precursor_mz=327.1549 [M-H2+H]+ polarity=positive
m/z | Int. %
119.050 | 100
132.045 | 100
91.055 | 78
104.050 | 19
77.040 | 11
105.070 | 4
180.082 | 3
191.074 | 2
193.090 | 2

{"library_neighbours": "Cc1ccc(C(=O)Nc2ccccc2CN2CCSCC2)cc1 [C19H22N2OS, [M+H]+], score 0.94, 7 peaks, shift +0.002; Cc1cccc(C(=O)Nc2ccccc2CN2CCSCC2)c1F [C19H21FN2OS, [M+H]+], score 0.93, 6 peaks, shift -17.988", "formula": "C16H20N6O2", "precursor_ion": "C16H19N6O2+", "fragments": "132.045 C8H6NO+, 119.050 C8H7O+, 91.055 C7H7+", "groups": "amide, lactam, tertiary amine, benzene ring, piperazine", "smiles": "Cc1nc(NC(=O)c2ccc(CN3CCNC(=O)C3)cc2)nn1C", "name": "N-(1,5-dimethyl-1H-1,2,4-triazol-3-yl)-4-[(3-oxopiperazin-1-yl)methyl]benzamide", "instrument": "Bruker timsTOF Pro 2", "collision_energy": "60 eV", "ccs": "179.3"}
